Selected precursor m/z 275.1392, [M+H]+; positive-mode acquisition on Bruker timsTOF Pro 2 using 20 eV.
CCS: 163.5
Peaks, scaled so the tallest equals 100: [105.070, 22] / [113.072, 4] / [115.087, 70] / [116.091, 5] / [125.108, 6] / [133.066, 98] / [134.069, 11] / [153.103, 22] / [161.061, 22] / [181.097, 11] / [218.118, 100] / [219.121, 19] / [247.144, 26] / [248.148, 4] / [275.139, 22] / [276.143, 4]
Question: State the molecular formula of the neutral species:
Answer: C15H18N2O3
Question: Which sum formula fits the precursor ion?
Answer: C15H19N2O3+
Question: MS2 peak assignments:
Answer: 218.118 C13H16NO2+, 133.066 C9H9O+, 115.087 C5H11N2O+
Question: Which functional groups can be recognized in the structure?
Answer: amide, lactam, benzene ring, piperazine
Question: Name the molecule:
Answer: 6-methyl-4-(1-phenoxycyclopropanecarbonyl)piperazin-2-one
Question: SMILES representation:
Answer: CC1CN(C(=O)C2(Oc3ccccc3)CC2)CC(=O)N1
